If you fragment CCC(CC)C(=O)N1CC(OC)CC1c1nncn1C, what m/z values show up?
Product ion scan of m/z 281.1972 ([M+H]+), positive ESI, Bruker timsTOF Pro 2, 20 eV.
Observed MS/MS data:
[84.0569 (447) 100.0765 (425) 183.1245 (1000) 281.1974 (722)]
Collision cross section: 165.8
